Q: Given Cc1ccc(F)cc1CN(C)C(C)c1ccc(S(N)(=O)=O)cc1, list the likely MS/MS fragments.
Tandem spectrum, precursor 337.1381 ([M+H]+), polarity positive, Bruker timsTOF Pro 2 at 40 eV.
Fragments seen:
peaks:
- [77.0395, 7]
- [79.9811, 4]
- [91.0547, 4]
- [93.0705, 6]
- [103.0549, 27]
- [104.0623, 14]
- [105.0703, 10]
- [120.0815, 76]
- [121.0655, 33]
- [123.0611, 100]
- [167.0165, 3]
- [184.0436, 36]
